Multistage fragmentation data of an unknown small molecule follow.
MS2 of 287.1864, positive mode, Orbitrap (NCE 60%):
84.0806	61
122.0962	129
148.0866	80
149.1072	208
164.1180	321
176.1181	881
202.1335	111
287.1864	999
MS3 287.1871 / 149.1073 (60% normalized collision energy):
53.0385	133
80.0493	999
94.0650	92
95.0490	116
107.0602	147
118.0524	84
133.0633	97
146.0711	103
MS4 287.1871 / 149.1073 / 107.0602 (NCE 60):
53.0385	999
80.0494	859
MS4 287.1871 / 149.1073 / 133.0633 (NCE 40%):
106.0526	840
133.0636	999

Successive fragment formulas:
C16H23N4O+, minus C7H10N2O gives C9H13N2+, minus C3H6 gives C6H7N2+
What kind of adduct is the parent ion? [M+H]+
What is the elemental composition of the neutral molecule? C16H22N4O
Deduced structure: O=C1CC2(CCN(c3ncnc4c3CCCCC4)C2)CN1
